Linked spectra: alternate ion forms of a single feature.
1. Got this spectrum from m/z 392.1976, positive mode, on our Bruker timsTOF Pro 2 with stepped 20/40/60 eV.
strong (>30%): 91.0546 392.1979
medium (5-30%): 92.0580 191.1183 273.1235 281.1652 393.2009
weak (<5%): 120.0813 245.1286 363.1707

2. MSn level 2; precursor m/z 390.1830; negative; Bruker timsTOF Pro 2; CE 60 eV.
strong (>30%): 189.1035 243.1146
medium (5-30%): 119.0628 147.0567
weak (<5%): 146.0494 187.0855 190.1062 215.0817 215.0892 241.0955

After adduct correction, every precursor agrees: 391.1903 from 392.1976 as [M+H]+; 391.1903 from 390.1830 as [M-H]-.
- Which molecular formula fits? C23H25N3O3
- Main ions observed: from the [M-H]- precursor, 243.1146 C14H15N2O2-, 215.0817 C12H11N2O2-, 189.1035 C11H13N2O-, 147.0567 C8H7N2O-, 119.0628 C7H7N2-
- Structure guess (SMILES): C(c1ccccc1)N1CC(C(=O)Nc2ccc(N3CCCC3=O)c(C)c2)CC1=O
- Name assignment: 1-benzyl-N-[3-methyl-4-(2-oxopyrrolidin-1-yl)phenyl]-5-oxopyrrolidine-3-carboxamide
